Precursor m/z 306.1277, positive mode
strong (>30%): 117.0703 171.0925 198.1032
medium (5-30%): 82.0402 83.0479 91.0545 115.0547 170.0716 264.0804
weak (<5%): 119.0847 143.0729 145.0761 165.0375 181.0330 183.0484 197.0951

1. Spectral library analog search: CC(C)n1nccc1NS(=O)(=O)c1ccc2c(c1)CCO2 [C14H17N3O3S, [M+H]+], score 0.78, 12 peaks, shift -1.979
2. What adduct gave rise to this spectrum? [M+H]+
3. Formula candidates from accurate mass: C15H19N3O2S (+2.1 ppm), C17H20ClNO2 (+7.1 ppm), C8H16FN9OS (+7.1 ppm), C17H17F2NO2 (-7.6 ppm), C9H19ClF3N5O (-8.5 ppm); 40 CHNOPSFCl formulas within 10 ppm
4. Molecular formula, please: C15H19N3O2S
5. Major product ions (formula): 264.0804 C12H14N3O2S+; 117.0703 C9H9+; 115.0547 C9H7+; 91.0545 C7H7+; 82.0402 C3H4N3+
6. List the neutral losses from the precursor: C3H6 (propene) to 264.0804
7. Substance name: N-[1-(propan-2-yl)-1H-pyrazol-5-yl]-2,3-dihydro-1H-indene-5-sulfonamide
8. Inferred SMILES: CC(C)n1nccc1NS(=O)(=O)c1ccc2c(c1)CCC2
9. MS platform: Bruker timsTOF Pro 2
10. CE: 40 eV
11. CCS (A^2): 172.8
